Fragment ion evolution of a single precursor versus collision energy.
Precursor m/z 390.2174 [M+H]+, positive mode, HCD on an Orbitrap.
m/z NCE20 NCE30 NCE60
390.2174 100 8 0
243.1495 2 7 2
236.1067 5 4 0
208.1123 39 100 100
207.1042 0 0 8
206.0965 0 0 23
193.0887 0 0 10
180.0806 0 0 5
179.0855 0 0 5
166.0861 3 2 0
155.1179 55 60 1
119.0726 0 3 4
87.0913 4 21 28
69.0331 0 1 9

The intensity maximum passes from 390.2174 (C24H28N3O2+) at low energy to 208.1123 (C15H14N+) at high energy.
- Which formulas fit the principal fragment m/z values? 208.1123 C15H14N+, 206.0965 C15H12N+, 193.0887 C14H11N+, 155.1179 C8H15N2O+, 87.0913 C4H11N2+
- Molecular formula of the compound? C24H27N3O2
- Structure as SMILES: C1(C(=O)N2CCN(C(=O)C(c3ccccc3)N3CCc4ccccc43)CC2)CC1
